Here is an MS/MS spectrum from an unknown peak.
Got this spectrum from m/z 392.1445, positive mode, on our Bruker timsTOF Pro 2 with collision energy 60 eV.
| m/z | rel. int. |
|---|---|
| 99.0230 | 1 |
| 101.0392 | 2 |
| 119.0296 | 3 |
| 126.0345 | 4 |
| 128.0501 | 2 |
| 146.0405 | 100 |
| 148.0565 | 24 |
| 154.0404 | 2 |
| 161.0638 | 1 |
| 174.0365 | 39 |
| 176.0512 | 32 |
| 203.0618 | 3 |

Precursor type [M+H]+; M(neutral) = 392.1445 - 1.0073 = 391.1372 Da.
Elemental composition C19H22FN3O3S (+1.6 ppm, RDBE 10), picked from 123 formulas within 10 ppm.
Fragment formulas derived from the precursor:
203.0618 C11H8FN2O+, loss of C8H15NO2S
176.0512 C10H7FNO+, loss of C9H16N2O2S
148.0565 C9H7FN+, loss of C10H16N2O3S
146.0405 C9H5FN+, loss of C10H18N2O3S
Substructure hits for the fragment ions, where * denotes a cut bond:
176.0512 *C(=O)c1cnc2ccc(F)cc2c1
148.0565 *c1cnc2ccc(F)cc2c1
146.0405 *c1cnc2ccc(F)cc2c1
Structure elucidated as C1CS(=O)(=O)CCN1C1CCN(C(=O)c2cnc3ccc(F)cc3c2)CC1; its formula is C19H22FN3O3S.
